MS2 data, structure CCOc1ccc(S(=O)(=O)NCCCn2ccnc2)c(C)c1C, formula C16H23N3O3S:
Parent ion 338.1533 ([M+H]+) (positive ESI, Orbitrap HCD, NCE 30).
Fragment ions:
m/z|intensità
69.0442|2
213.0579|15
223.0534|13
251.0847|100
270.1160|3
338.1532|12
